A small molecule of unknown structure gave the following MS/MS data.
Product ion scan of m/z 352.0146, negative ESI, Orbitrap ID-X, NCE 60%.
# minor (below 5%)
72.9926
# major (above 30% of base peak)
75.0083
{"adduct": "[M-H]-", "formula": "C16H13Cl2NO4", "smiles": "O=C(O)COC(=O)Cc1ccccc1Nc1c(Cl)cccc1Cl", "name": "Aceclofenac"}
